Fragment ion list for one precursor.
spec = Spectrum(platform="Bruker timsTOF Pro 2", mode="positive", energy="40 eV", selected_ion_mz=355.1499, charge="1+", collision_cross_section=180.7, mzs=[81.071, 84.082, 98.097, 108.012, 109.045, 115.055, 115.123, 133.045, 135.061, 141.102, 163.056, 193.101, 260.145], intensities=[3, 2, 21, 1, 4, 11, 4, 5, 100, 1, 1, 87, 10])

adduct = [M+H]+
formula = C17H23FN2O3S
groups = amide, sulfonamide, benzene ring, piperidine, aryl fluoride
smiles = CS(=O)(=O)NCC1CCCCN1C(=O)CC=Cc1ccc(F)cc1
name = N-({1-[4-(4-fluorophenyl)but-3-enoyl]piperidin-2-yl}methyl)methanesulfonamide
